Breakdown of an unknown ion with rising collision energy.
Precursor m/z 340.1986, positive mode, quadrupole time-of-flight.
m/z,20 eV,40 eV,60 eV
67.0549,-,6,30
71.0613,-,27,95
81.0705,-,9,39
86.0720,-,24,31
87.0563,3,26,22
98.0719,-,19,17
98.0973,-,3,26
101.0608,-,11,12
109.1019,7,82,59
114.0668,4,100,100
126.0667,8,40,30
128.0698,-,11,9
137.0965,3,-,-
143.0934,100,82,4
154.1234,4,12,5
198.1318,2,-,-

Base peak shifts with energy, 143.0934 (C5H11N4O+) first, then 114.0668 (C4H8N3O+) at the top of the ramp.
1. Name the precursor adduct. [M+H]+
2. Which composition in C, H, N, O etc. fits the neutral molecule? C15H25N5O4
3. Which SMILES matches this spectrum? CC(NC(=O)NCc1nc(N(C)C)no1)C1CC(C(=O)O)C1(C)C
